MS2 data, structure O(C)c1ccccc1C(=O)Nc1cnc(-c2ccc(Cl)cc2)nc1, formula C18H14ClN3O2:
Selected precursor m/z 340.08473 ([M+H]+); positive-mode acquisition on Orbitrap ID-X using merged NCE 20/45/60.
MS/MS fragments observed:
≤ 5 %	79.05425; 105.04493; 121.02841; 205.04064; 232.02793
5–30 %	95.04929; 207.03214; 325.06123
> 30 %	135.04405; 340.08407
